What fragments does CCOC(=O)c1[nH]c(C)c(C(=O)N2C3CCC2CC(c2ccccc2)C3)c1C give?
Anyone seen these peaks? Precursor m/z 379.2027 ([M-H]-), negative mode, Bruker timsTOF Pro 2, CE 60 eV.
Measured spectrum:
Abundant (30-100%):
307.182
Less abundant (5-30%):
94.067; 158.096; 165.078
Low abundance (0-5%):
80.050; 92.051; 121.053; 122.060; 184.113; 279.151
Ion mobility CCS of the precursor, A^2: 203.0
